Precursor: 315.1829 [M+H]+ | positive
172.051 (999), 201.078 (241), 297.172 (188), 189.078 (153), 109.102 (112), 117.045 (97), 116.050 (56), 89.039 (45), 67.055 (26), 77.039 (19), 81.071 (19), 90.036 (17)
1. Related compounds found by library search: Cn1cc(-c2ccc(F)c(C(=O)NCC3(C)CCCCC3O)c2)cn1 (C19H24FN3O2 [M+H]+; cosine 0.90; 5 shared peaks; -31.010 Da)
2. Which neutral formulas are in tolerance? C11H28Cl2N6 (+1.2 ppm), C17H22N4O2 (+4.3 ppm), C12H20F2N8 (-7.2 ppm); 26 CHNOPSFCl formulas within 10 ppm
3. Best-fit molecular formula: C17H22N4O2
4. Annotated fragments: 297.172 C17H21N4O+, 201.078 C10H9N4O+, 172.051 C9H6N3O+
5. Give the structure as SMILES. CC1(CNC(=O)c2cnn(-c3ccccc3)n2)CCCCC1O
6. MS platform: Bruker timsTOF Pro 2
7. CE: stepped 20/40/60 eV
8. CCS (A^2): 179.9
